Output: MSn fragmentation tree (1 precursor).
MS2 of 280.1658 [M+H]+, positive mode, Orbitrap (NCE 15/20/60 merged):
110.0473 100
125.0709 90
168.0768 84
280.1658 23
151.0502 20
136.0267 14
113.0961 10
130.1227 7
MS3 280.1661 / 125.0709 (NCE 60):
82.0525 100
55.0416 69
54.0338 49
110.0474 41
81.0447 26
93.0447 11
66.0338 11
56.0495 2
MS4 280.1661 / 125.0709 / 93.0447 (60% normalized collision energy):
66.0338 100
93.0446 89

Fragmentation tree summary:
C14H22N3O3+, minus C8H13NO2 gives C6H9N2O+, minus CH4O gives C5H5N2+
formula	C14H21N3O3
smiles	CCC1(NC(=O)Nc2cccnc2OC)CCOCC1
name	3-(4-ethyloxan-4-yl)-1-(2-methoxypyridin-3-yl)urea
